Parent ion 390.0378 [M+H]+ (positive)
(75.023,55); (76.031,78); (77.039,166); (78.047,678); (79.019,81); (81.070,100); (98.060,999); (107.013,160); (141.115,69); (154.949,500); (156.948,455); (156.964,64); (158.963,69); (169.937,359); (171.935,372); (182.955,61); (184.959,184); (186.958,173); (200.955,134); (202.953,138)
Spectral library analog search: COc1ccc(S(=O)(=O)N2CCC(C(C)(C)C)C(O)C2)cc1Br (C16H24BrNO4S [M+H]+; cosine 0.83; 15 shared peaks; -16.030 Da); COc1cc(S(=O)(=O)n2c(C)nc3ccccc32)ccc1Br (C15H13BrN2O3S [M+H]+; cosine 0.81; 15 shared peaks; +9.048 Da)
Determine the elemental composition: C15H20BrNO4S
Is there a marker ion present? 77.039 = phenyl
Key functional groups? methoxy; sulfonamide; benzene ring; morpholine; aryl bromide
Structure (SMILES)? COc1ccc(S(=O)(=O)N2CCOC3CCCCC32)cc1Br
Common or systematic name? 4-(3-bromo-4-methoxybenzenesulfonyl)-octahydro-2H-1,4-benzoxazine
Instrument: Bruker timsTOF Pro 2
CE: 60 eV
CCS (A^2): 176.9
